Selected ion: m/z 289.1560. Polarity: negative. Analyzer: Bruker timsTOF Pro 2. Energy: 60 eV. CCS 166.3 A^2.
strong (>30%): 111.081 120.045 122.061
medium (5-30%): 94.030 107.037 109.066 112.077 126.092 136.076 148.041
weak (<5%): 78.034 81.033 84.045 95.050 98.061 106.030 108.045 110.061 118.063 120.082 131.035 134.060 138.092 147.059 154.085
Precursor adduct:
[M-H]-
MONOISOTOPIC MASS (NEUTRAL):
290.1630
Which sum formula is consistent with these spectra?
C16H22N2O3
Structural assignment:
O=C(CCc1ccc(=O)[nH]c1)N1CCC(O)C12CCCC2
